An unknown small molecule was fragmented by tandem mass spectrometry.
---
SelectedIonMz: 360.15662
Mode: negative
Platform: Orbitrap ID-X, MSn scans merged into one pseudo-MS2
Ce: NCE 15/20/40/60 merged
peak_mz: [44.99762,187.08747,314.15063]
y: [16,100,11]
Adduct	[M+HCOO]-
Precursor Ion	C18H22N3O5-
Formula	C17H21N3O3
Groups	lactam; urea; benzene ring
Smiles	O=C(NCC1CCCO1)Nc1cc2c3c(c1)CCN3C(=O)CC2
